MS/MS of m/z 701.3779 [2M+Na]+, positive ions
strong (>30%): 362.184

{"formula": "C20H25N3O2", "precursor_ion": "C40H50N6NaO4+", "fragments": "362.184 C20H25N3NaO2+", "instrument": "Bruker timsTOF Pro 2", "collision_energy": "20 eV", "ccs": "255.2"}
